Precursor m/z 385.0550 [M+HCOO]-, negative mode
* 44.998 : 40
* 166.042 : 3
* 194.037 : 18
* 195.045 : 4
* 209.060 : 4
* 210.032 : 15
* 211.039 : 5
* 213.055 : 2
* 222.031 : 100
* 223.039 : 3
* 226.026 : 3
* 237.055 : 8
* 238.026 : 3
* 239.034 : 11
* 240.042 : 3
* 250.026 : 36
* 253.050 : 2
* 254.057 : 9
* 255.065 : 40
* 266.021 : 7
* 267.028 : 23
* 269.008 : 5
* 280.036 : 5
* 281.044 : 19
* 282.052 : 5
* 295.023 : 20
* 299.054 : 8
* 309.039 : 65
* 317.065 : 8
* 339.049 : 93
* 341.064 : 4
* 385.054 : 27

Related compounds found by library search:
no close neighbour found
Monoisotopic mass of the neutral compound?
340.0583
Which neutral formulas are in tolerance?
C7H13F5N6S2 (+1.4 ppm), C9H19F2O7PS (+3.2 ppm), C18H12O7 (-4.4 ppm); 61 CHNOPSFCl formulas within 5 ppm
Which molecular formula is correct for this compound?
C18H12O7
Major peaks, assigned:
339.049 C18H11O7-, 309.039 C17H9O6-, 295.023 C16H7O6-, 267.028 C15H7O5-, 255.065 C15H11O4-, 250.026 C15H6O4-, 222.031 C14H6O3-, 44.998 CHO2-
Which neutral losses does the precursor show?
CH2O2 (formic acid from the adduct) to 339.049
Chemical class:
1-benzopyrans
Enter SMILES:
COc1c2c(cc3oc4cccc(O)c4c(=O)c13)OC1OC=CC21O
Substance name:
Austocystin I
Instrument:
Orbitrap ID-X, MSn scans merged into one pseudo-MS2
CE:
NCE 20/30/40/60 merged
